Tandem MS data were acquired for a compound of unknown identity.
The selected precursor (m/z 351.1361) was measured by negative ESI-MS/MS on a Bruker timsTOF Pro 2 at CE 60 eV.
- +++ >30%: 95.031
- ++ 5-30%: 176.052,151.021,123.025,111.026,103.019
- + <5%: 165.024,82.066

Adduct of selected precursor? [M-H]-
The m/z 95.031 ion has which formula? C6H4F-
Identify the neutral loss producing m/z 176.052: C7H13NO4
Neutral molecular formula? C17H21FN2O5
Compound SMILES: COc1ccc(F)cc1C(=O)N1CCN(C2(C(=O)O)CCOC2)CC1
